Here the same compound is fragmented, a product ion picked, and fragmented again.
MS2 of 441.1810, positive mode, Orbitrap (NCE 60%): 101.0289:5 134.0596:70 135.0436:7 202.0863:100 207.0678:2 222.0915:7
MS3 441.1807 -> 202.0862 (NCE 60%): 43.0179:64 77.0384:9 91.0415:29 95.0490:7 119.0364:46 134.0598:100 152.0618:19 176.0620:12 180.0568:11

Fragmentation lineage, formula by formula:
C27H25N2O4+ -(C15H13NO2)-> C12H12NO2+
- What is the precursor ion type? [M+H]+
- Give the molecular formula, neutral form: C27H24N2O4
- What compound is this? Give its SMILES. COc1ccc(-c2nc(CN3C(=O)C(O)(c4ccc(C)cc4)c4ccccc43)c(C)o2)cc1
